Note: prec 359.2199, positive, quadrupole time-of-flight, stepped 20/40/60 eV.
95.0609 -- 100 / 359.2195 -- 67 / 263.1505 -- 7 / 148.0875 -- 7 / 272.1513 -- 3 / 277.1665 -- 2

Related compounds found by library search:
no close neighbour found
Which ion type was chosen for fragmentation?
[M+H]+
Possible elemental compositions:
C18H26N6O2 (+2.5 ppm), C17H31ClN4O2 (-2.6 ppm), C13H32FN4O4P (-5.3 ppm), C11H31FN8S2 (+8.1 ppm), C16H25F3N6 (+9.3 ppm); 39 CHNOPSFCl formulas within 10 ppm
Determine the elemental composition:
C18H26N6O2
Give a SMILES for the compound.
C1C(C(=O)N2CCOCC2)C(c2cnn(C)c2)CN1Cc1ccnn1C
